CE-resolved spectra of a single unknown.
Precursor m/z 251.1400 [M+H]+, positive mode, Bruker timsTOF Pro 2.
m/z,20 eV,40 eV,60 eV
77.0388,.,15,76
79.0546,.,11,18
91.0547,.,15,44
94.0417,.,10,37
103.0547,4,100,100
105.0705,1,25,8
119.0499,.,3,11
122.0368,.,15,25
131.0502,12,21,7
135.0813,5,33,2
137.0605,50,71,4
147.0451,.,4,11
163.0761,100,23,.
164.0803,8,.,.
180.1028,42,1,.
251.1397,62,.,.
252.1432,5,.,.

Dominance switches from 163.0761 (C10H11O2+) to 103.0547 (C8H7+) across the collision energy range.
1. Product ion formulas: 180.1028 C10H14NO2+; 163.0761 C10H11O2+; 147.0451 C9H7O2+; 137.0605 C8H9O2+; 135.0813 C9H11O+; 131.0502 C9H7O+; 122.0368 C7H6O2+; 119.0499 C8H7O+
2. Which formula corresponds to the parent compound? C13H18N2O3
3. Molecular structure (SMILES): O1CC(NC(=O)NCC)Cc2cccc(OC)c21
4. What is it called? 3-ethyl-1-(8-methoxy-3,4-dihydro-2H-1-benzopyran-3-yl)urea
